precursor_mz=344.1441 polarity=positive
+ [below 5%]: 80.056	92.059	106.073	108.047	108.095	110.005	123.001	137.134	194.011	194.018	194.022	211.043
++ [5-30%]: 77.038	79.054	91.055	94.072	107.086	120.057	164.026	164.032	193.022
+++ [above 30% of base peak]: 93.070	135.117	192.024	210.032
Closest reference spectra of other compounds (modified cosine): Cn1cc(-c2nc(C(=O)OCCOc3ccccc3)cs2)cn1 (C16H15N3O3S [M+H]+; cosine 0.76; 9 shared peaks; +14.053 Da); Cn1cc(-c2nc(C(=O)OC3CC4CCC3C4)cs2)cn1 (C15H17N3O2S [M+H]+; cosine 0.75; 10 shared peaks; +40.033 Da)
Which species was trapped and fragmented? [M+H]+
Provide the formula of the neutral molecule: C18H21N3O2S
Assign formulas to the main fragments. 192.024 C8H6N3OS+, 135.117 C10H15+, 93.070 C7H9+
Proposed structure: C1C2CC=C(COC(=O)c3csc(-c4cnn(C)c4)n3)C1C2(C)C
Instrument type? Bruker timsTOF Pro 2
Which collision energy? 20/40/60 eV combined
CCS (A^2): 270.6
